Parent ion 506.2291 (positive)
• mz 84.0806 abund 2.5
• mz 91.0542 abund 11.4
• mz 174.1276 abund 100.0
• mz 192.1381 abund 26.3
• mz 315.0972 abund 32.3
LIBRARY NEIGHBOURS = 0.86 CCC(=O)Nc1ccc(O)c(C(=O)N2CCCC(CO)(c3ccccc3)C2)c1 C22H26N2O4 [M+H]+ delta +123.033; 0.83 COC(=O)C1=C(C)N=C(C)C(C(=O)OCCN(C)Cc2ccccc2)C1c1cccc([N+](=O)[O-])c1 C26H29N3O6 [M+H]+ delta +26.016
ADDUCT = [M+H]+
FORMULA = C28H31N3O6
FRAGMENTS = 315.0972 C16H15N2O5+; 192.1381 C12H18NO+; 174.1276 C12H16N+
CLASS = Piperidines / Benzylpiperidines
SMILES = COC(=O)C1=C(C)NC(C)=C(C(=O)OC2CCCN(Cc3ccccc3)C2)C1c1cccc([N+](=O)[O-])c1
NAME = Benidipine
INSTRUMENT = Orbitrap ID-X
COLLISION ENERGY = NCE 30%
